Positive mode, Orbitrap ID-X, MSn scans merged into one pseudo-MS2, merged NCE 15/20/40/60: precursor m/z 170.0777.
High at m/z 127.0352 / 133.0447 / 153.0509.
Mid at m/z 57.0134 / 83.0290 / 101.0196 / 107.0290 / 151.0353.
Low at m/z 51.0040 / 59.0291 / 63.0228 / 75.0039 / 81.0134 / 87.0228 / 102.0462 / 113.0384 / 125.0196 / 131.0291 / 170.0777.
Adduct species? [M+H]+
Formula: C9H9F2N
Assigned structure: NC1CC1c1ccc(F)c(F)c1
